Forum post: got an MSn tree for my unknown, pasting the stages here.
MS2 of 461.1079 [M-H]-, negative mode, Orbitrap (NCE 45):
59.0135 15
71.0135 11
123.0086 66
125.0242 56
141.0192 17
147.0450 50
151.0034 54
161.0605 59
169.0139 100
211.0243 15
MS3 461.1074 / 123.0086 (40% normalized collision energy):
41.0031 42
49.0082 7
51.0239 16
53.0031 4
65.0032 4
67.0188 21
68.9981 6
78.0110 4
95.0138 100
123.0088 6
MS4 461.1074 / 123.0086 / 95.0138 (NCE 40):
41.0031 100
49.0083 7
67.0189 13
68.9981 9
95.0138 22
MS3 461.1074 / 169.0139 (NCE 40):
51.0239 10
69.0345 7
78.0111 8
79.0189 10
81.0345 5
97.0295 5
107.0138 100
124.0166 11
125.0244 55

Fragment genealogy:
C22H21O11-, minus C16H18O8 gives C6H3O3-, minus CO gives C5H3O2-
C22H21O11-, minus C15H16O6 gives C7H5O5-
formula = C22H22O11
class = Phenylpropanoids and polyketides > Tannins
smiles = C(OC(=O)C=Cc1ccccc1)C1OC(OC(=O)c2cc(O)c(O)c(O)c2)C(O)C(O)C1O
name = 1-O-Galloyl-6-O-cinnamoylglucose
